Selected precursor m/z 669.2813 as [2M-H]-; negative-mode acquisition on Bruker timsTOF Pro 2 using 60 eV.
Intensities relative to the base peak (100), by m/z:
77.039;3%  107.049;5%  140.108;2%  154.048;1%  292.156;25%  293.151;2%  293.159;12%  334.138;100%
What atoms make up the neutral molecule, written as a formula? C17H19F2N3O2. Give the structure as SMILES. Cc1c(C2CN(Cc3cc(F)cc(F)c3)CC2C(=O)O)cnn1C.
